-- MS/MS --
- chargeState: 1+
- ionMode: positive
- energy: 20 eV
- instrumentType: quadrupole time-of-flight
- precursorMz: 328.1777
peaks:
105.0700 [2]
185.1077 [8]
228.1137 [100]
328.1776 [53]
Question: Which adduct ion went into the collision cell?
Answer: [M+H]+
Question: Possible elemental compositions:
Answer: C17H21N5O2 (+2.7 ppm), C17H29NOS2 (+4.2 ppm), C9H25N7O4S (+4.7 ppm), C12H21F4N5O (+6.7 ppm); 30 CHNOPSFCl formulas within 10 ppm
Question: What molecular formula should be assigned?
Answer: C17H21N5O2
Question: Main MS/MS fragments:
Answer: 228.1137 C13H14N3O+, 185.1077 C12H13N2+
Question: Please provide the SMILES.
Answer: O=C1CN(C(=O)NCc2nccn2CCc2ccccc2)CCN1
